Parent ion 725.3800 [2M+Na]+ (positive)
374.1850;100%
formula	C21H25N3O2
fragments	374.1850 C21H25N3NaO2+
rdbe	11
instrument	Bruker timsTOF Pro 2
collision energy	40 eV
ccs	281.7
